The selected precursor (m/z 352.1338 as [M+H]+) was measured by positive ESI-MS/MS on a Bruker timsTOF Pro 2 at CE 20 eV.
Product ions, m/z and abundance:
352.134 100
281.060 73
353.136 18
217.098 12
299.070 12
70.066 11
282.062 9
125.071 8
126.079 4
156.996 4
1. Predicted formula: C16H21N3O4S
2. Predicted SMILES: CC(C)c1nnc(COc2ccc(S(=O)(=O)N3CCCC3)cc2)o1
